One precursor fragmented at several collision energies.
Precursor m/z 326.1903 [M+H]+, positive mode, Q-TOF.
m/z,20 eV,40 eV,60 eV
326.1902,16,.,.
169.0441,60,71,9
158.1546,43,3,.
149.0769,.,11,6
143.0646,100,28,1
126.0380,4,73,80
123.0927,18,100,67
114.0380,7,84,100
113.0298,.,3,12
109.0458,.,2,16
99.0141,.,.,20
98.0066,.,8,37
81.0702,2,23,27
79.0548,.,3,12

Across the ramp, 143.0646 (C6H11N2S+) is the base peak at the low end and 114.0380 (C5H8NS+) at the high end.
1. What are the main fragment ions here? 169.0441 C7H9N2OS+, 158.1546 C9H20NO+, 143.0646 C6H11N2S+, 126.0380 C6H8NS+, 123.0927 C7H11N2+, 114.0380 C5H8NS+, 113.0298 C5H7NS+, 99.0141 C4H5NS+
2. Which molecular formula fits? C16H27N3O2S
3. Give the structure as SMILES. CC(C)OC1CCC(NC(=O)NCC(C)c2nccs2)CC1
